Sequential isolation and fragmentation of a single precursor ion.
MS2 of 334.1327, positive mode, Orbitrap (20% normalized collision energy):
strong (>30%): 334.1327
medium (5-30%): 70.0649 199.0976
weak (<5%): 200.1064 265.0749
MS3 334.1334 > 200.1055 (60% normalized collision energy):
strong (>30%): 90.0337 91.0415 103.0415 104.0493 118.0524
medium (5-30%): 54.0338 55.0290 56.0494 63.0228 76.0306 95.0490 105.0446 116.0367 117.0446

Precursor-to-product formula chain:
C15H20N5O2S+ -(C4H8NO2S)-> C11H12N4+
Which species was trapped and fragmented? [M+H]+
What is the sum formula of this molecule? C15H19N5O2S
Please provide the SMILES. C=CCNc1n[nH]c(-c2cccc(S(=O)(=O)N3CCCC3)c2)n1
